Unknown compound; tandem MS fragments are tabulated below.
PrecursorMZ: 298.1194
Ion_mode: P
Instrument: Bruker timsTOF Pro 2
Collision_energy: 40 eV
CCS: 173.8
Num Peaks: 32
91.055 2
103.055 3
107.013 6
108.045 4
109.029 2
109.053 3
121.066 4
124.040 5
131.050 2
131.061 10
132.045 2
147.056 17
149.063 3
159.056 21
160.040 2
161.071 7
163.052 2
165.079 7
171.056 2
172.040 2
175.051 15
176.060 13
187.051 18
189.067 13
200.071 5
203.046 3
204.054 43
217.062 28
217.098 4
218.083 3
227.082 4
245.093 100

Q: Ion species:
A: [M+H]+
Q: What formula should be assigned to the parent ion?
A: C16H16N3O3+
Q: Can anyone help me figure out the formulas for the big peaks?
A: 245.093 C13H13N2O3+, 217.062 C11H9N2O3+, 159.056 C9H7N2O+
Q: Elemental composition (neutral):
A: C16H15N3O3
Q: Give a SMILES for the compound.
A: N#CCCn1nc(-c2ccc3c(c2)OCCCO3)ccc1=O
